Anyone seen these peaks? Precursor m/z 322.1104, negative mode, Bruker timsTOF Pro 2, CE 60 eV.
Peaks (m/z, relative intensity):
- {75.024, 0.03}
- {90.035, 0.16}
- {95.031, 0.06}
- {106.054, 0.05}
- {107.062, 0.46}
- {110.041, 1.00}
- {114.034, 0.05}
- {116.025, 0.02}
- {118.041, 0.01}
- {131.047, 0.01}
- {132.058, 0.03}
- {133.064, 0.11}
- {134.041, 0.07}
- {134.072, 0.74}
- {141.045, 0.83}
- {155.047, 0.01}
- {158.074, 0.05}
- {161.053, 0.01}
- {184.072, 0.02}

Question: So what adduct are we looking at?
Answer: [M-H]-
Question: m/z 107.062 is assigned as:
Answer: C6H7N2-
Question: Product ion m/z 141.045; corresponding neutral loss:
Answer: C8H8FN3O
Question: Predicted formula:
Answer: C17H14FN5O
Question: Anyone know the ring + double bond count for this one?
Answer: 13
Question: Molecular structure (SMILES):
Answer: c1nc(C2CC2)ncc1NC(=O)c1cnn(-c2ccccc2F)c1
